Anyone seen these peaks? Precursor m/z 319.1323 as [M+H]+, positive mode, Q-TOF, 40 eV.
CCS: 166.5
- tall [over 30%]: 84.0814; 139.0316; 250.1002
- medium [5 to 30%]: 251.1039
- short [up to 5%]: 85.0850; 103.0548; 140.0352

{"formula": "C16H19ClN4O", "smiles": "Cc1cccc(CC(=O)N2CCCC2Cn2ccnn2)c1Cl"}
